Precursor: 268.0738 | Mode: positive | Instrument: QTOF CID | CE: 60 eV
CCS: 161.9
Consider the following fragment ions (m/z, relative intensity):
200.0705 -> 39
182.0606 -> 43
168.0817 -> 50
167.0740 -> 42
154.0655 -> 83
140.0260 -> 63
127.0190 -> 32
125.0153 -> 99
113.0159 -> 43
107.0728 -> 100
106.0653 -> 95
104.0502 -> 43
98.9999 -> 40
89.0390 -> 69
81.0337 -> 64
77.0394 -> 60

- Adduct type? [M+H]+
- Which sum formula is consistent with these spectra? C13H14ClNO3
- Translate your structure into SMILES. Cc1ccc(NC(=O)C2(C(=O)O)CC2C)cc1Cl
